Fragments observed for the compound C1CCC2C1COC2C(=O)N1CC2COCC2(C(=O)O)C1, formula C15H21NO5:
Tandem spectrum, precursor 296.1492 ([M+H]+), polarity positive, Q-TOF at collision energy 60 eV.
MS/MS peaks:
| m/z | rel. int. | ion |
|---|---|---|
| 111.081 | 18 | C7H11O+ |
| 111.045 | 3 | C6H7O2+ |
| 110.060 | 3 | C6H8NO+ |
| 93.070 | 81 | C7H9+ |
| 91.055 | 82 | C7H7+ |
| 83.086 | 3 | C6H11+ |
| 83.049 | 6 | C5H7O+ |
| 81.071 | 13 | C6H9+ |
| 80.050 | 3 | C5H6N+ |
| 79.055 | 7 | C6H7+ |
| 77.039 | 100 | C6H5+ |
| 67.055 | 13 | C5H7+ |
Ion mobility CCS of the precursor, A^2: 165.3
